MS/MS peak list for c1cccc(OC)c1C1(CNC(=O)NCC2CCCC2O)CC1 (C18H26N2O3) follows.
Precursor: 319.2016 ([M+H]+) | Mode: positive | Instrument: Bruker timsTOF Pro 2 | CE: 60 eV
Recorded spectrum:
{"mz_array": [77.0386,79.0542,81.0697,91.0546,98.0967,103.0546,105.0701,107.0493,121.0651,128.0625,131.0496,146.0731], "intensity_array": [53,68,76,100,25,49,87,23,47,20,54,41], "ann": ["C6H5+","C6H7+","C6H9+","C7H7+","C6H12N+","C8H7+","C8H9+","C7H7O+","C8H9O+","C10H8+","C9H7O+","C10H10O+"]}
